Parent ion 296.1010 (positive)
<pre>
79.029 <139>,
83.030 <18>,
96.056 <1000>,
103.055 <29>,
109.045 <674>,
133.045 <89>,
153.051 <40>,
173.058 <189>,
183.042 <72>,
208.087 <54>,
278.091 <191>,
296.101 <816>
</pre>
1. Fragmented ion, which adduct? [M+H]+
2. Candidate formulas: C9H10FN9O2 (-1.4 ppm), C14H12F3N3O (+1.6 ppm), C12H17N5S2 (+4.0 ppm), C9H19ClN5O2P (-9.4 ppm); 38 CHNOPSFCl formulas within 10 ppm
3. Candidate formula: C14H12F3N3O
4. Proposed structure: N(C(=O)CC(c1ccccc1)C(F)(F)F)c1cnccn1
5. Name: 4,4,4-trifluoro-3-phenyl-N-(pyrazin-2-yl)butanamide
6. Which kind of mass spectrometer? Bruker timsTOF Pro 2
7. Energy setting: 20/40/60 eV combined
8. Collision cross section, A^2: 158.5
